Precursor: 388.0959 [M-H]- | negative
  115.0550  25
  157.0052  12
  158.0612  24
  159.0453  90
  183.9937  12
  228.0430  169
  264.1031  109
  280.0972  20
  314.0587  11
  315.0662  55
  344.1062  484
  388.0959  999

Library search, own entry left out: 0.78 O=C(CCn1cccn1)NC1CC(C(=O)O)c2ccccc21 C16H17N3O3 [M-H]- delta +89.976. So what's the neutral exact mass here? 389.1030. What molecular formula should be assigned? C20H20ClNO5. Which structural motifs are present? carboxylic acid; amide; methoxy; benzene ring; aryl chloride. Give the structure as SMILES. CCOc1c(Cl)cc(C(=O)NC2(C(=O)O)Cc3ccccc3C2)cc1OC. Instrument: Bruker timsTOF Pro 2. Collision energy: 20 eV. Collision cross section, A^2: 200.5.
